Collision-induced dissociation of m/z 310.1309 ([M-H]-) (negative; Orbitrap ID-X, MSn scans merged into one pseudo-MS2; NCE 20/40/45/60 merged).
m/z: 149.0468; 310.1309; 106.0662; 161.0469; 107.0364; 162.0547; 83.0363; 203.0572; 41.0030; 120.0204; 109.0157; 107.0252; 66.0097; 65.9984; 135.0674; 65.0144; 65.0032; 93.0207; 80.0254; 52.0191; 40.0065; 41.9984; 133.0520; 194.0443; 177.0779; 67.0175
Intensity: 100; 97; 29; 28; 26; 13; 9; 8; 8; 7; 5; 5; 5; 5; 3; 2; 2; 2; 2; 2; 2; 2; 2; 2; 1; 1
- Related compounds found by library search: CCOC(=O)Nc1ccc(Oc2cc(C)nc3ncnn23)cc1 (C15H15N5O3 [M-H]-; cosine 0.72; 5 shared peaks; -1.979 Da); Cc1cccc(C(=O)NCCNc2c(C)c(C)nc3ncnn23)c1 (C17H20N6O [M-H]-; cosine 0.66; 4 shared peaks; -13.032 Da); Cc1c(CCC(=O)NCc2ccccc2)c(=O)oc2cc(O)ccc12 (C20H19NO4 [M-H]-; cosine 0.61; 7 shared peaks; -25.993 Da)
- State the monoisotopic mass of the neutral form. 311.1382
- Which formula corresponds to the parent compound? C16H17N5O2
- Assign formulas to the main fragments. 161.0469 C7H5N4O-, 149.0468 C6H5N4O-, 106.0662 C7H8N-
- Enter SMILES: n1c[nH]n2c(=O)c(CCC(=O)Nc3ccc(C)cc3)c(C)nc12
